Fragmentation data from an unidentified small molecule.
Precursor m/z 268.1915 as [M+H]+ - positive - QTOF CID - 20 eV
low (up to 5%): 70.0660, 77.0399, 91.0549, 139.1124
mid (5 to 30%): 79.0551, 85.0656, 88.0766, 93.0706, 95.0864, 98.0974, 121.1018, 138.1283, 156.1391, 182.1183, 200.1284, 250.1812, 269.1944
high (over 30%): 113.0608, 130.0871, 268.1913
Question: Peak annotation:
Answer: 182.1183 C10H16NO2+; 156.1391 C9H18NO+; 138.1283 C9H16N+; 130.0871 C6H12NO2+; 113.0608 C6H9O2+; 93.0706 C7H9+; 85.0656 C5H9O+; 79.0551 C6H7+
Question: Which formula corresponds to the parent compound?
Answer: C15H25NO3
Question: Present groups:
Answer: amide; alcohol
Question: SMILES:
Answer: C(CO)(C1CC1)C(NC(=O)C1CCCOC1)C1CC1
